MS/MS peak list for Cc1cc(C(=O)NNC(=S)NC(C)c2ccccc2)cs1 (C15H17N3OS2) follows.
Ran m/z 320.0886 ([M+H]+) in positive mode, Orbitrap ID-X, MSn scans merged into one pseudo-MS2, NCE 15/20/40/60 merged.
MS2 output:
44.9793: 19 <CHS+>
53.0385: 28
97.0106: 23 <C5H5S+>
99.0261: 95 <C5H7S+>
105.0697: 54 <C8H9+>
125.0054: 99 <C6H5OS+>
157.0430: 100 <C6H9N2OS+>
216.0262: 49 <C7H10N3OS2+>
